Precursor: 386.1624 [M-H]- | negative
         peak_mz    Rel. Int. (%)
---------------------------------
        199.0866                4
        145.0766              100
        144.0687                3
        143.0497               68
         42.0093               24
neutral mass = 387.1695
candidate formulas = C22H21N5O2 (+0.4 ppm), C19H25ClF3N3 (+2.0 ppm), C15H27F2NO8 (-2.1 ppm), C19H22FN5O3 (-2.6 ppm), C20H26N3O3P (-3.9 ppm); 43 CHNOPSFCl formulas within 5 ppm
formula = C22H21N5O2
rdbe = 15
groups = amide; benzene ring
smiles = c1ccc2cc(OCC(=O)NCc3nnnn3-c3ccc(C)c(C)c3)ccc2c1
instrument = Orbitrap ID-X
collision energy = NCE 60
